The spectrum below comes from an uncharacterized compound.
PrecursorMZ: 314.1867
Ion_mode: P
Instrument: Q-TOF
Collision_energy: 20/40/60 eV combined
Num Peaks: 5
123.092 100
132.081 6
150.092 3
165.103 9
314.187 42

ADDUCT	[M+H]+
FORMULA	C18H23N3O2
GROUPS	amide; alcohol; benzene ring; pyrazole
SMILES	Cc1nn(C)c(C)c1CCC(=O)N1CC(CO)c2ccccc21
